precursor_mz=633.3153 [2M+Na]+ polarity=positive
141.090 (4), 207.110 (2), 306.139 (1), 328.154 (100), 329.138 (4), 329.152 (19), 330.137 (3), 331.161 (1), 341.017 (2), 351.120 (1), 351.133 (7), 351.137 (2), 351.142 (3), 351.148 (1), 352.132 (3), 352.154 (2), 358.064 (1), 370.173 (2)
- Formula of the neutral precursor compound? C17H23NO4
- What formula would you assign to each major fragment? 141.090 C8H13O2+
- Canonical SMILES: CC1CCC(CCC(=O)N(C)Cc2ccc(C(=O)O)cc2)O1
- MS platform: Bruker timsTOF Pro 2
- Which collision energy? 40 eV
- Collision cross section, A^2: 240.8
